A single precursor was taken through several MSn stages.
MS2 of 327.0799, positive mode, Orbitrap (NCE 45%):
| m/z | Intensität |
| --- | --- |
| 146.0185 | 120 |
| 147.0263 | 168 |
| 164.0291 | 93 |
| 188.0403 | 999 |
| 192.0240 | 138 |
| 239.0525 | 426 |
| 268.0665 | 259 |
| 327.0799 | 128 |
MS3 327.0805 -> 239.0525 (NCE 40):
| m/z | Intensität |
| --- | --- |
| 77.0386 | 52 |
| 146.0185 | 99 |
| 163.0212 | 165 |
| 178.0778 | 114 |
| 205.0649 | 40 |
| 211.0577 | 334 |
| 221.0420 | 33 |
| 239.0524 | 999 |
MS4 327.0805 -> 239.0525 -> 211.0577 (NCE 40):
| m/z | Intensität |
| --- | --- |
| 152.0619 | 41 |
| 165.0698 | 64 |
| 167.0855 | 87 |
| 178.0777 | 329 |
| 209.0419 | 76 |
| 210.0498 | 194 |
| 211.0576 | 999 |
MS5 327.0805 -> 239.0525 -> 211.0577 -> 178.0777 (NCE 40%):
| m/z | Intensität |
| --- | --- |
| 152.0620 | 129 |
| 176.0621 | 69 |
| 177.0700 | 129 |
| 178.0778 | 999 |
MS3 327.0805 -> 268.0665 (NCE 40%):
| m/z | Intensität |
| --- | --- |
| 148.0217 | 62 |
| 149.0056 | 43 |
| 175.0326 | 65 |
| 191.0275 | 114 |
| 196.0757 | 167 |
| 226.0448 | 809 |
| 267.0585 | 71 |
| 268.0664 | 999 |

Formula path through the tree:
C17H15N2O3S+ -(C2H3O2)-> C15H12N2OS+
ADDUCT	[M+H]+
FORMULA	C17H14N2O3S
SMILES	Nc1nc(-c2ccc(Oc3ccccc3)cc2)c(CC(=O)O)s1
NAME	2-(2-amino-4-(4-phenoxyphenyl)thiazol-5-yl)acetic acid
